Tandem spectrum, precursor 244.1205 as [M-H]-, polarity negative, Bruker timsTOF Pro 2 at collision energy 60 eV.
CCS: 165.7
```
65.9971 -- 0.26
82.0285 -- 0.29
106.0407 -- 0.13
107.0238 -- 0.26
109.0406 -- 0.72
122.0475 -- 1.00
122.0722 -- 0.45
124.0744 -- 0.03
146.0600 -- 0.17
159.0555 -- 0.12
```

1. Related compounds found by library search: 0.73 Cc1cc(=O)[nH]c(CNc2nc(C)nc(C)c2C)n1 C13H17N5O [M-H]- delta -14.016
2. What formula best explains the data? C12H15N5O
3. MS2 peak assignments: 122.0722 C6H8N3-, 109.0406 C5H5N2O-, 107.0238 C5H3N2O-, 106.0407 C5H4N3-
4. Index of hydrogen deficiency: 8
5. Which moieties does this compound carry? pyrimidine
6. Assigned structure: Cc1cc(NCc2nc(C)cc(=O)[nH]2)nc(C)n1
